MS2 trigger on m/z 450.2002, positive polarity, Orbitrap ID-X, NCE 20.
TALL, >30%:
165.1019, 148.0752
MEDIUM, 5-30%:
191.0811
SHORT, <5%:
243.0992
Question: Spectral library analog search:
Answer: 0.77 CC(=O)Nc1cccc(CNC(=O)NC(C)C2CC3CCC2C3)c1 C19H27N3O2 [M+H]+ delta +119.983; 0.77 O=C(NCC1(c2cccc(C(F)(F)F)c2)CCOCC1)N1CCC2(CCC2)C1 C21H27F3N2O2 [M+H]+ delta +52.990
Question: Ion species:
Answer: [M+H]+
Question: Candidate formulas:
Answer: C23H26F3N3O3 (+0.7 ppm), C27H29FNO2P (+2.1 ppm), C19H35Cl2F2NO4 (+4.0 ppm), C23H29F2N3O2S (-4.3 ppm); 86 CHNOPSFCl formulas within 5 ppm
Question: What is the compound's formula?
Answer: C23H26F3N3O3
Question: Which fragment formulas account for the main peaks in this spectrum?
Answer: 191.0811 C10H11N2O2+, 165.1019 C9H13N2O+, 148.0752 C9H10NO+
Question: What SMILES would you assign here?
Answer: N(Cc1cc2c([nH]c1=O)CCC2)C(=O)NC(c1cccc(C(F)(F)F)c1)C1CCOCC1
